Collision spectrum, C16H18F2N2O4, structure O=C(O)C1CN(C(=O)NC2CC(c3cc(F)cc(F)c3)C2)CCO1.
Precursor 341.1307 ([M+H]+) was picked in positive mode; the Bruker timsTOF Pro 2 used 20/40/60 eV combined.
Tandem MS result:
# ABUNDANT (over 30%)
86.061 [C4H8NO+] 132.066 [C5H10NO3+]
# LESS ABUNDANT (5 to 30%)
127.036 [C7H5F2+] 167.067 [C10H9F2+] 295.126 [C15H17F2N2O2+] 341.131 [C16H19F2N2O4+]
# LOW ABUNDANCE (up to 5%)
130.051 [C5H8NO3+]
